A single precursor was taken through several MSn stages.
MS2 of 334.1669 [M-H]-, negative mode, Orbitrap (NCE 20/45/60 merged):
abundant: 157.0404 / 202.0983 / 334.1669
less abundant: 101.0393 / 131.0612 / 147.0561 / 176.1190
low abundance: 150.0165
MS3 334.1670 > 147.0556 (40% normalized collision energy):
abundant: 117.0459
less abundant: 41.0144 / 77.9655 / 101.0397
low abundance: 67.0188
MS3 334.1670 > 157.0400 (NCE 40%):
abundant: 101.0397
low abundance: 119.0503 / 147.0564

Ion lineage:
C19H20N5O- -(C10H15N3)-> C9H5N2O-
Determine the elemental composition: C19H21N5O. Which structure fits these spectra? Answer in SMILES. O=C(Cc1[nH]nc2ccccc12)Nc1cc(C2CC3CCC2C3)[nH]n1.
